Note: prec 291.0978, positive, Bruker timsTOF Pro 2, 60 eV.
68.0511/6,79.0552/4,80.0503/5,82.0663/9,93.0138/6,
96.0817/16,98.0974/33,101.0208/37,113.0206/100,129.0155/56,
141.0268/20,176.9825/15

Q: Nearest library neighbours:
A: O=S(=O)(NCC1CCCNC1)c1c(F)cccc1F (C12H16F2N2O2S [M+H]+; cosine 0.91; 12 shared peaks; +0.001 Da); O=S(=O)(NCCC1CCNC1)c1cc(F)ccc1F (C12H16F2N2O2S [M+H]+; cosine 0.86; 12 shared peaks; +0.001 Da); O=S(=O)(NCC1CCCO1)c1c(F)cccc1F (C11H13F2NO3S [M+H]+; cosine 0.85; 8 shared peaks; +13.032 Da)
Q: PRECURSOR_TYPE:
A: [M+H]+
Q: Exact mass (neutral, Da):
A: 290.0901
Q: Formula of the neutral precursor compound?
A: C12H16F2N2O2S
Q: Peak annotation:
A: 176.9825 C6H3F2O2S+; 113.0206 C6H3F2+; 98.0974 C6H12N+; 96.0817 C6H10N+; 93.0138 C6H2F+; 82.0663 C5H8N+; 68.0511 C4H6N+
Q: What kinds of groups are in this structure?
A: secondary amine; sulfonamide; benzene ring; pyrrolidine; aryl fluoride
Q: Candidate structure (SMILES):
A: O=S(=O)(NCCC1CCNC1)c1c(F)cccc1F
